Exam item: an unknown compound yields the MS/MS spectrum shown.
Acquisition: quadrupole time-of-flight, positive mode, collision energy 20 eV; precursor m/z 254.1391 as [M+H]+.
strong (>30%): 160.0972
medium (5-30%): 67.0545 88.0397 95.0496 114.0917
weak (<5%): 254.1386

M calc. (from [M+H]+): 254.1391 - 1.0073 = 253.1318 Da
Tolerance 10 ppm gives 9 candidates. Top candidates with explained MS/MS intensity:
C13H19NO4 +1.6 ppm, 100%
C10H20FNO5 -2.9 ppm, 86%
C7H20N5O3P +5.7 ppm, 94%
Most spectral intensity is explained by C13H19NO4; it sits at +1.6 ppm with RDBE 5.
Sub-formulas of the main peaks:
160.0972 C7H14NO3+, loss of C6H6O
114.0917 C6H12NO+, loss of C7H8O3
95.0496 C6H7O+, loss of C7H13NO3
88.0397 C3H6NO2+, loss of C10H14O2
67.0545 C5H7+, loss of C8H13NO4
Fragment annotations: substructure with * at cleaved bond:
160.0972 *N(CC(=O)O)C1CCOCC1
114.0917 *CN(*)C1CCOCC1
95.0496 *C(=O)C1CC=CC1
67.0545 *C1CC=CC1
Correct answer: O=C(O)CN(C(=O)C1CC=CC1)C1CCOCC1 with formula C13H19NO4
Isomers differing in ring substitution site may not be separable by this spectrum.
